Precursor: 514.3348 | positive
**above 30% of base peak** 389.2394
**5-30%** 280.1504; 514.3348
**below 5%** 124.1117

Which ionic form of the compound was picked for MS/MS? [M+H]+. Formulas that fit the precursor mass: C29H41F2N5O (-0.8 ppm), C24H47N7OS2 (-1.6 ppm), C25H53Cl2N3OS (-2.2 ppm), C23H46ClF2N5O3 (+3.5 ppm), C27H49ClN3O2P (+4.7 ppm); 46 CHNOPSFCl formulas within 5 ppm. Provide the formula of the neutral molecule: C29H41F2N5O. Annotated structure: Cc1nnc(C(C)C)n1C1CC2CCC(C1)N2CCC(NC(=O)C1CCC(F)(F)CC1)c1ccccc1. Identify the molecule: Maraviroc. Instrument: Orbitrap ID-X. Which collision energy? NCE 20%.
